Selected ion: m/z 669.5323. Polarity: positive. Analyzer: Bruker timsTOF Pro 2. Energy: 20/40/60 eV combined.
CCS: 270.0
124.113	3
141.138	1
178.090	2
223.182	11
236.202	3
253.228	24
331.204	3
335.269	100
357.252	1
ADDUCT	[2M+H]+
NEUTRAL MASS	334.2620
FORMULA	C20H34N2O2
SMILES	CC(C)(C)CCC(=O)N1CC2CCC(NC(=O)C3CCC3)CC2C1
